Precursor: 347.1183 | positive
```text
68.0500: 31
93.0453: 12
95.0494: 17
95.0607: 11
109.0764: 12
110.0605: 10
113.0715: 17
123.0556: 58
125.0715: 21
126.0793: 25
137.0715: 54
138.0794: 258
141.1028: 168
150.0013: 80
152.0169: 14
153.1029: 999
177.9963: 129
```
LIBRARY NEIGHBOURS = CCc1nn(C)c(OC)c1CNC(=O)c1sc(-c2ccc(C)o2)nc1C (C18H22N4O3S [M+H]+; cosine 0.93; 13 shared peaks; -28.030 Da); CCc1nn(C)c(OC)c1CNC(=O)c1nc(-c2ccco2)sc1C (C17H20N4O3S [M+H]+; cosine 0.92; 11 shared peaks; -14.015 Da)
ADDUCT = [M+H]+
NEUTRAL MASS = 346.1100
FORMULA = C16H18N4O3S
PRECURSOR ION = C16H19N4O3S+
FRAGMENTS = 177.9963 C8H4NO2S+; 153.1029 C8H13N2O+; 150.0013 C7H4NOS+; 141.1028 C7H13N2O+; 138.0794 C7H10N2O+
SMILES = N(Cc1c(CC)nn(C)c1OC)C(=O)c1cnc(-c2ccco2)s1
NAME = N-[(3-ethyl-5-methoxy-1-methyl-1H-pyrazol-4-yl)methyl]-2-(furan-2-yl)-1,3-thiazole-5-carboxamide
INSTRUMENT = Bruker timsTOF Pro 2
COLLISION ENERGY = 40 eV
CCS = 186.3
